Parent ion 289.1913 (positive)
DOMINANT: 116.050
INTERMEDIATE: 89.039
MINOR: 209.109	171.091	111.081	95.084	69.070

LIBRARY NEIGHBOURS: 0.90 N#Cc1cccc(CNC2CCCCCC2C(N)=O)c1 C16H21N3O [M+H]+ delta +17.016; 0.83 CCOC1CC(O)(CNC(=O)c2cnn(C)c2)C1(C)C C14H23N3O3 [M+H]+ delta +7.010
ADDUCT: [M+H]+
CANDIDATE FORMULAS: C17H24N2O2 (+0.9 ppm), C16H29ClO2 (-5.5 ppm), C10H21FN8O (+6.2 ppm); 10 CHNOPSFCl formulas within 10 ppm
FORMULA: C17H24N2O2
FRAGMENTS: 171.091 C11H11N2+; 116.050 C8H6N+; 111.081 C7H11O+; 89.039 C7H5+
GROUPS: alcohol, secondary amine, nitrile, benzene ring
SMILES: CCOC1CC(O)(CNCc2ccc(C#N)cc2)C1(C)C
INSTRUMENT: Bruker timsTOF Pro 2
COLLISION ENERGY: 40 eV
CCS: 179.5
